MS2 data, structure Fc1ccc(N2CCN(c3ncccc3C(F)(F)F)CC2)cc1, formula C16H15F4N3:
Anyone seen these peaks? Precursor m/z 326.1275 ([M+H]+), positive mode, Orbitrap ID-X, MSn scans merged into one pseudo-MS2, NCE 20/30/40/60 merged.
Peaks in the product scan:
BEGIN PEAKS
(75.0228,3) C6H3+;
(78.0337,3) C5H4N+;
(91.0541,4);
(109.0447,4) C7H6F+;
(118.0650,3) C8H8N+;
(123.0351,3) C6H4FN2+;
(128.0305,19) C6H4F2N+;
(136.0556,11) C8H7FN+;
(138.0712,22) C8H9FN+;
(142.0461,4);
(149.0508,14) C8H6FN2+;
(169.0571,54) C8H7F2N2+;
(189.0632,100) C8H8F3N2+;
(215.0791,2) C10H10F3N2+;
(326.1273,75) C16H16F4N3+
END PEAKS
